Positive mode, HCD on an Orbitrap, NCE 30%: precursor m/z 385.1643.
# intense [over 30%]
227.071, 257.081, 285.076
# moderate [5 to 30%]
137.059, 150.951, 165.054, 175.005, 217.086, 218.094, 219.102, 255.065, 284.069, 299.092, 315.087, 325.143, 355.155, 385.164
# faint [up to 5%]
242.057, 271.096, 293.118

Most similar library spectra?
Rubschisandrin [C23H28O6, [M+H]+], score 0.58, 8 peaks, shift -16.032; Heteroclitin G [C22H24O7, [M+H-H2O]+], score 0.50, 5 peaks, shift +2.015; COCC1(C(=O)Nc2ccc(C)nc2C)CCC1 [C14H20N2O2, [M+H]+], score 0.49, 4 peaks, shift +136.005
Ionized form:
[M+H]+
Possible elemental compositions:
C20H26F2O3S (-0.1 ppm), C22H24O6 (-0.7 ppm), C10H24F4N6O3S (+0.9 ppm), C13H26F2N6OS2 (-1.9 ppm); 48 CHNOPSFCl formulas within 5 ppm
From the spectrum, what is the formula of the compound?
C22H24O6
Formula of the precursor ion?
C22H25O6+
Fragment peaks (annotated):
315.087 C17H15O6+; 285.076 C16H13O5+; 257.081 C15H13O4+; 255.065 C15H11O4+; 227.071 C14H11O3+
What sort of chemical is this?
Tannins / Hydrolyzable tannins
Identify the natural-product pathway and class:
Shikimates and Phenylpropanoids > Lignans
Record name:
Schizandrin C
Proposed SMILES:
c12c(cc3c(c1OC)OCO3)CC(C)C(C)Cc1cc3c(c(OC)c1-2)OCO3
Which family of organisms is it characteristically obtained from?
Schisandraceae
